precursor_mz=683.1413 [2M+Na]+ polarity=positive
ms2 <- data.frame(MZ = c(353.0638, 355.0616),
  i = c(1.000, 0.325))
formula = C15H14ClF3N2O
fragments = 353.0638 C15H14ClF3N2NaO+
instrument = Bruker timsTOF Pro 2
collision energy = 20 eV
ccs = 253.4
